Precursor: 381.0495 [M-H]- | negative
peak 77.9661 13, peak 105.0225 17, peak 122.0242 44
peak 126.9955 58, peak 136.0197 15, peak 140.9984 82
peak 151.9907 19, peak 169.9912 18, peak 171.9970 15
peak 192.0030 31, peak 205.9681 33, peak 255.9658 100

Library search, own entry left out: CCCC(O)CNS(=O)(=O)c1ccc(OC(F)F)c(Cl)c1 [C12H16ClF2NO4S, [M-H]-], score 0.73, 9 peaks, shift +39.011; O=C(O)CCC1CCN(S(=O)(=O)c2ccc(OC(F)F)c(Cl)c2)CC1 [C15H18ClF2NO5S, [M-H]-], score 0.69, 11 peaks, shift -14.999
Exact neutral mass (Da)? 382.0566
Molecular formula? C14H17ClF2N2O4S
Exercise: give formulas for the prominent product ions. 255.9658 C7H5ClF2NO3S-; 205.9681 C6H5ClNO3S-; 169.9912 C6H4NO3S-; 126.9955 C6H4ClO-; 77.9661 NO2S-
Q: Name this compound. 3-chloro-4-(difluoromethoxy)-N-(2,2-dimethyl-6-oxopiperidin-3-yl)benzene-1-sulfonamide
Annotation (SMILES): CC1(C)NC(=O)CCC1NS(=O)(=O)c1ccc(OC(F)F)c(Cl)c1
Instrument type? Bruker timsTOF Pro 2
Which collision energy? 60 eV
CCS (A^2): 180.9
